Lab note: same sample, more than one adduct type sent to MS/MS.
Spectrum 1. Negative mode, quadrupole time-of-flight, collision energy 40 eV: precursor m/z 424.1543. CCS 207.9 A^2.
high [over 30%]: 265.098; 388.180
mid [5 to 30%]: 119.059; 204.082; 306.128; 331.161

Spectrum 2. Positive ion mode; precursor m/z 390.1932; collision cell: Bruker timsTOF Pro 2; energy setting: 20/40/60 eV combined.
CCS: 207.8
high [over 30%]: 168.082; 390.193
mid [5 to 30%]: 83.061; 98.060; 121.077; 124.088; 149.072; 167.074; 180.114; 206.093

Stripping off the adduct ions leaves 389.1849 from 424.1543 as [M+Cl]-, 389.1859 from 390.1932 as [M+H]+.
Formula: C22H23N5O2
Fragments: from the [M+H]+ precursor, 180.114 C9H14N3O+; 168.082 C12H10N+; 167.074 C12H9N+; 149.072 C8H9N2O+; 121.077 C7H9N2+
Smiles: CN1C(=O)CC(C(=O)NCc2ccc(-c3ccncc3)cc2)C1c1nccn1C
